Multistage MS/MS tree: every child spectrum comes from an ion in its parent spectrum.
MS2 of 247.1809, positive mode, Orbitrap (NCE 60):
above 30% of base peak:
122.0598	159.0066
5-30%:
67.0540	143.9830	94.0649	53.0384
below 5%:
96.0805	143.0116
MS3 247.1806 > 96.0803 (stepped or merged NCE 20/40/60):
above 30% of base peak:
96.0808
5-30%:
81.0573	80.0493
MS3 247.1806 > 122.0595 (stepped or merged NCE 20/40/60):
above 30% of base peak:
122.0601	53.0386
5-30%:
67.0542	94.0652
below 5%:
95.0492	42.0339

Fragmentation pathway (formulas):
C15H23N2O+ -(C9H13NO)-> C6H10N+
C15H23N2O+ -(C8H15N)-> C7H8NO+
So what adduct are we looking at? [M+H-H2O]+
Candidate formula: C15H24N2O2
Proposed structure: Cc1ccc(C(=O)NCC2(O)CCCCCC2)n1C
